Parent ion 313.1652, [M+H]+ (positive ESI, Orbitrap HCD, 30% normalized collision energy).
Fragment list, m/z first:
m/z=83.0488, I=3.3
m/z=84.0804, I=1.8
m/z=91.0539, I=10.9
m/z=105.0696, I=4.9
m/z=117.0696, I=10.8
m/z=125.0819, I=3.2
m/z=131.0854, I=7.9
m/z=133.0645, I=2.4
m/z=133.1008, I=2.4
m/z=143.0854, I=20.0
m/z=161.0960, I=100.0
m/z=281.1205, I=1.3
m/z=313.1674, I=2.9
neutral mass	312.1586
fragments	161.0960 C11H13O+; 143.0854 C11H11+; 131.0854 C10H11+; 117.0696 C9H9+; 91.0539 C7H7+
formula	C17H20N4O2
smiles	O=C(N1CC(n2nccn2)C1)C1(c2ccccc2)CCOCC1
